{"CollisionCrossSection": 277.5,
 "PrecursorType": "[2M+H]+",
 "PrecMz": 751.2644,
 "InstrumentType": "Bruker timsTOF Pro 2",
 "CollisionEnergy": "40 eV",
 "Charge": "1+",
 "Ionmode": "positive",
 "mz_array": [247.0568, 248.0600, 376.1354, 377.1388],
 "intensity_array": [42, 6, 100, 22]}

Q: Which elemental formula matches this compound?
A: C20H19F2NO4
Q: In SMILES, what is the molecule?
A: C1(C(=O)O)CCN(C(=O)c2ccc(-c3ccc(OC)cc3F)cc2F)CC1
